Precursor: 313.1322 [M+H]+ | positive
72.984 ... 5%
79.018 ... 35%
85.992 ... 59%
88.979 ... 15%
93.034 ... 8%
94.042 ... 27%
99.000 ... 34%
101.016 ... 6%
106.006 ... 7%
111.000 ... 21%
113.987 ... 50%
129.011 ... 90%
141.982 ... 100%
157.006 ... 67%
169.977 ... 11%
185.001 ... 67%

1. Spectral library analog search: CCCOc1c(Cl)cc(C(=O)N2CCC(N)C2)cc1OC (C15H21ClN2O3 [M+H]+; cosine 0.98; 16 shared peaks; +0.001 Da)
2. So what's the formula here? C15H21ClN2O3
3. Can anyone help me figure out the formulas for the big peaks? 185.001 C8H6ClO3+; 157.006 C7H6ClO2+; 129.011 C6H6ClO+; 111.000 C6H4Cl+; 79.018 C5H3O+
4. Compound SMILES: CCOc1c(Cl)cc(C(=O)N2CCNCC2C)cc1OC
5. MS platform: Bruker timsTOF Pro 2
6. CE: 60 eV
7. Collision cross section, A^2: 175.4
